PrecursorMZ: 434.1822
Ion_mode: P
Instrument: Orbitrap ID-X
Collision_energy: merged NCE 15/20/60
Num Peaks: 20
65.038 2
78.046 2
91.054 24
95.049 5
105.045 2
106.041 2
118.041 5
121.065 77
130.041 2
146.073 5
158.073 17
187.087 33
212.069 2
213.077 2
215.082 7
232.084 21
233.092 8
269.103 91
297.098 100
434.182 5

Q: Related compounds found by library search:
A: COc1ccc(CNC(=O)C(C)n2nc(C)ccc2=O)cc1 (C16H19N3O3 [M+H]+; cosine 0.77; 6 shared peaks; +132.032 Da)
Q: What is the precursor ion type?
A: [M+H]+
Q: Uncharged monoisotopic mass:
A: 433.1750
Q: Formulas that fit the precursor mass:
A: C23H23N5O4 (-0.2 ppm), C10H25ClF5N9O2 (+2.2 ppm), C18H38Cl2NO2PS (+2.6 ppm), C19H30F2N3O2PS (-3.5 ppm); 75 CHNOPSFCl formulas within 5 ppm
Q: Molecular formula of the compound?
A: C23H23N5O4
Q: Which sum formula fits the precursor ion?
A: C23H24N5O4+
Q: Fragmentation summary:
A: 297.098 C15H13N4O3+, 269.103 C14H13N4O2+, 121.065 C8H9O+, 118.041 C8H6O+, 95.049 C6H7O+, 91.054 C7H7+
Q: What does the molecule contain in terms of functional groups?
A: amide, methoxy, benzene ring, pyrazole
Q: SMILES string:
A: CCOc1ccc(-c2cc3c(=O)n(CC(=O)NCc4cccc(OC)c4)ncn3n2)cc1
